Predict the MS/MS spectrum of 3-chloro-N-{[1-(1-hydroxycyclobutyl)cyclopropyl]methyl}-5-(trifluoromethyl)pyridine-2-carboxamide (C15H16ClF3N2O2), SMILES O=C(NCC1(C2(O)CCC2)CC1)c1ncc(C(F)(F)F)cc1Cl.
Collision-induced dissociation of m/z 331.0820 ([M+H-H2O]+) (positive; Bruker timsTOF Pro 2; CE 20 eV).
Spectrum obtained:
- > 30 %: 107.086
- 5–30 %: 331.083	237.005	225.004	207.978	91.055	79.054
- ≤ 5 %: 313.071	105.070	95.086
Ion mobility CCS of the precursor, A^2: 168.2
